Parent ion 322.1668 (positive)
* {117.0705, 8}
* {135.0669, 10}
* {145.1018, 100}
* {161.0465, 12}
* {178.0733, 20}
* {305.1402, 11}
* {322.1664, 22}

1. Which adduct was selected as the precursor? [M+H]+
2. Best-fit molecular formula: C18H19N5O
3. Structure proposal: CC1CC1C(NC(=O)Nc1nnc2ccccn12)c1ccccc1
4. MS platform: Bruker timsTOF Pro 2
5. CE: 20 eV
6. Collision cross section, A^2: 174.2
